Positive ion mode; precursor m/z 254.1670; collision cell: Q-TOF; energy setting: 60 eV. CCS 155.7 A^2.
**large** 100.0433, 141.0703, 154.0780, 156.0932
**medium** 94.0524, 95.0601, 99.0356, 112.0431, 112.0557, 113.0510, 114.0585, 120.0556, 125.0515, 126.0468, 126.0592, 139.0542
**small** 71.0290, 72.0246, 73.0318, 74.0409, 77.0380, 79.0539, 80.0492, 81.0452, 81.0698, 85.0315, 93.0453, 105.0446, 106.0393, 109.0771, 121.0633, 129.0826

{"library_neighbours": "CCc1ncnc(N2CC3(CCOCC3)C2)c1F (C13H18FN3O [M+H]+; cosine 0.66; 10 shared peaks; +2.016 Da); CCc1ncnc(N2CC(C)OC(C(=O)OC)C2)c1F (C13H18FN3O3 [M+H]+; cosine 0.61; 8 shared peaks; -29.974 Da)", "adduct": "[M+H]+", "formula": "C13H20FN3O", "fragments": "156.0932 C7H11FN3+; 154.0780 C7H9FN3+; 126.0592 C6H7FN2+; 126.0468 C5H5FN3+; 125.0515 C6H6FN2+; 120.0556 C6H6N3+; 113.0510 C5H6FN2+; 112.0431 C5H5FN2+", "smiles": "CCc1ncnc(N(C)CC2CCCCO2)c1F"}
